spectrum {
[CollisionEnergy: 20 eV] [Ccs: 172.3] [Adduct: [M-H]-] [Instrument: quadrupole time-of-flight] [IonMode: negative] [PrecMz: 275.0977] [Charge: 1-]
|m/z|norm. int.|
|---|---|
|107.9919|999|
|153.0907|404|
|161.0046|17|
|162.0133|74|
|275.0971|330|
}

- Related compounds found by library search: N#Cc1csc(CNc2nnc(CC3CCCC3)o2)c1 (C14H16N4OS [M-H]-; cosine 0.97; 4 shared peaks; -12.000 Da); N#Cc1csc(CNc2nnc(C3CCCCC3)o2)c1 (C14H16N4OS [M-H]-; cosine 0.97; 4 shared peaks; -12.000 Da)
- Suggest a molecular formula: C13H16N4OS
- Assigned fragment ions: 162.0133 C7H4N3S-; 153.0907 C7H11N3O-; 107.9919 C5H2NS-
- Structure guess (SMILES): CC(C)(C)Cc1nnc(NCc2cc(C#N)cs2)o1
- Proper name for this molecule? 5-({[5-(2,2-dimethylpropyl)-1,3,4-oxadiazol-2-yl]amino}methyl)thiophene-3-carbonitrile
